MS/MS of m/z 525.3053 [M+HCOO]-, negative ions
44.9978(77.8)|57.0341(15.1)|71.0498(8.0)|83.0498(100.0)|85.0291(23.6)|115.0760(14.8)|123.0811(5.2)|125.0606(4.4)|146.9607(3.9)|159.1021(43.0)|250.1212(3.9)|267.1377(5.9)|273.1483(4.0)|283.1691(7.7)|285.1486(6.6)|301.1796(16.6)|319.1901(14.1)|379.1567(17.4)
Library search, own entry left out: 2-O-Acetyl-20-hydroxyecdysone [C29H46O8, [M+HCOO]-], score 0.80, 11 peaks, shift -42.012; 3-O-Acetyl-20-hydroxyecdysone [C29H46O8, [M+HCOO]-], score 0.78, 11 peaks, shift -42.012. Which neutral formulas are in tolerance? C24H44N6S2 (+0.4 ppm), C29H38F2N4 (+1.3 ppm), C28H43ClF2N2 (-2.5 ppm), C27H44O7 (-3.3 ppm); 41 CHNOPSFCl formulas within 5 ppm. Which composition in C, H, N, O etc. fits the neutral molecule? C27H44O7. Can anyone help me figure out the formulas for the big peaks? 319.1901 C19H27O4-; 301.1796 C19H25O3-; 159.1021 C8H15O3-; 115.0760 C6H11O2-; 85.0291 C4H5O2-; 83.0498 C5H7O-; 71.0498 C4H7O-; 57.0341 C3H5O-. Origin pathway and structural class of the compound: Terpenoids; Steroids. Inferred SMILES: CC(C)(O)CCC(O)C(C)(O)C1CCC2(O)C3=CC(=O)C4CC(O)C(O)CC4(C)C3CCC12C. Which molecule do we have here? 20-HYDROXYECDYSONE. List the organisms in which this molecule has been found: Rhaponticum carthamoides, Ajuga reptans, Rhaponticum integrifolium, among others. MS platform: Orbitrap ID-X. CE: NCE 60%.
